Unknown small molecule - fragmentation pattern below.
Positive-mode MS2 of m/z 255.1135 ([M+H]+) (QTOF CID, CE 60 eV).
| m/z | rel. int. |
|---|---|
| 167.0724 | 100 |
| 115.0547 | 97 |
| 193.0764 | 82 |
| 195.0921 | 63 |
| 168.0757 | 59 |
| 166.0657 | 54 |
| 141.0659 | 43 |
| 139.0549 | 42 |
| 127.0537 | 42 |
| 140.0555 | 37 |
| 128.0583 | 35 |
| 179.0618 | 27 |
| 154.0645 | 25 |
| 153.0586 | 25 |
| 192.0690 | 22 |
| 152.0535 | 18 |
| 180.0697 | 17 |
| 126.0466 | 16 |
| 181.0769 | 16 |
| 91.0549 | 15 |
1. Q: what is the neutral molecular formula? C15H14N2O2
2. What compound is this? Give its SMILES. COC(=O)c1ccc(C=C(C)c2cnccn2)cc1
